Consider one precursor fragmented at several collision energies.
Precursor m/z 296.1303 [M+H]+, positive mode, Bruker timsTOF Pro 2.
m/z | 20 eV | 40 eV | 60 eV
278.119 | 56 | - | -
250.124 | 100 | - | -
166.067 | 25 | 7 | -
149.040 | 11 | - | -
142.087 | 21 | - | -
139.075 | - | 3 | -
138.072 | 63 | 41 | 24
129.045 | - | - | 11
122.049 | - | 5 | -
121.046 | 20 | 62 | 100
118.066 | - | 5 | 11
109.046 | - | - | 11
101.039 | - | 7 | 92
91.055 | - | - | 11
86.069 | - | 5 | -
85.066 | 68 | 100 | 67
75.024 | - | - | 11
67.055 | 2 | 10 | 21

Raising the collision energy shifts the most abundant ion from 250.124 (C14H17FNO2+) to 121.046 (C8H6F+).
Question: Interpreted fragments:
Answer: 278.119 C15H17FNO3+; 250.124 C14H17FNO2+; 166.067 C9H9FNO+; 149.040 C9H6FO+; 142.087 C7H12NO2+; 138.072 C8H9FN+; 121.046 C8H6F+; 109.046 C7H6F+
Question: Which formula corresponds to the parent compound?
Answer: C15H18FNO4
Question: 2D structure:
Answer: O=C(NCC(C(=O)O)c1ccc(F)cc1)C1CCCCO1
Question: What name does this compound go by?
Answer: 2-(4-fluorophenyl)-3-[(oxan-2-yl)formamido]propanoic acid
